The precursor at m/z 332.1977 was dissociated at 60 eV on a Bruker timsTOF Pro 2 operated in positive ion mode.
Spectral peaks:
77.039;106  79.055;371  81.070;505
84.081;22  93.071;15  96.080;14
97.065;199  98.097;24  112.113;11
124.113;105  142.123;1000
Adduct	[M+H]+
Formula	C18H25N3O3
Smiles	COc1cc(-c2noc(CN3CCCCC(CO)C3)n2)ccc1C
